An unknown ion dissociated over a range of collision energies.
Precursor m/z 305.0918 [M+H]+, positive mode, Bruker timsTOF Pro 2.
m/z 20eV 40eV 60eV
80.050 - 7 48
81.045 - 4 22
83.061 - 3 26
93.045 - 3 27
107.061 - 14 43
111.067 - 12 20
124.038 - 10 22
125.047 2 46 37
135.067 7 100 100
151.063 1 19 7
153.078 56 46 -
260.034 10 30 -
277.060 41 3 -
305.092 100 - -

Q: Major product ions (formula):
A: 277.060 C11H10ClN6O+, 260.034 C11H7ClN5O+, 111.067 C4H7N4+, 93.045 C5H5N2+
Q: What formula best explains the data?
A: C13H13ClN6O
Q: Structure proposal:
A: CCNc1n[nH]c(N)c1-c1nc(-c2ccc(Cl)cc2)no1
